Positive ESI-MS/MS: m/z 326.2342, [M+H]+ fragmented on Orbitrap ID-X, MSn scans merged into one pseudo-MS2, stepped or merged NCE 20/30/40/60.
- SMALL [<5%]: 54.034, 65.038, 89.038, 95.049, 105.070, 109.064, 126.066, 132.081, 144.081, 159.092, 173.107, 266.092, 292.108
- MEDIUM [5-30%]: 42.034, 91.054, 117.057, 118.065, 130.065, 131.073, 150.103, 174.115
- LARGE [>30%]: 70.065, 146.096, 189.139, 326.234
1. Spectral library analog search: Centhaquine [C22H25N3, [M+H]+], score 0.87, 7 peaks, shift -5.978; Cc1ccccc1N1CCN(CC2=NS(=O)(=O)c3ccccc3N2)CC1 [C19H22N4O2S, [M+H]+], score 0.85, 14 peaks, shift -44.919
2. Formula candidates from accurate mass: C19H27N5 (+0.9 ppm), C11H31N7O2S (+2.9 ppm), C18H32ClN3 (-4.8 ppm); 6 CHNOPSFCl formulas within 5 ppm
3. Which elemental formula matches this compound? C19H27N5
4. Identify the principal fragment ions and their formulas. 189.139 C12H17N2+, 146.096 C10H12N+, 118.065 C8H8N+, 91.054 C7H7+, 70.065 C4H8N+
5. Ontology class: Piperazines
6. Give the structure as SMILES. c1(CCN2CCN(c3ccccc3C)CC2)nnc2n1CCCC2
7. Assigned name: Dapiprazole
